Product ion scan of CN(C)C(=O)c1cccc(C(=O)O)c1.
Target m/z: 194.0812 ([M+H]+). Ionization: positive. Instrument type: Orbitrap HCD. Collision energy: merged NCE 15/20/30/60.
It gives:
65.0382 54
72.0440 13
93.0331 2
121.0280 17
139.0386 2
149.0230 55
176.0704 3
194.0811 100
